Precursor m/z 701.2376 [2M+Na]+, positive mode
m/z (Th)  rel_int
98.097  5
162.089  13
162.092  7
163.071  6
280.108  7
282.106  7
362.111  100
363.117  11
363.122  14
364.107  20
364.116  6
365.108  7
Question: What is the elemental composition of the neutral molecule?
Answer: C17H22ClNO4
Question: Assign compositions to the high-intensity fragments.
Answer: 362.111 C17H22ClNNaO4+; 162.089 C8H13NNaO+; 98.097 C6H12N+
Question: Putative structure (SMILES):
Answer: COC(=O)C1(NC(=O)COc2ccc(Cl)cc2C)CCCCC1
Question: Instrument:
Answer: Bruker timsTOF Pro 2
Question: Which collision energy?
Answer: 60 eV
Question: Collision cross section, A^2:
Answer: 272.0
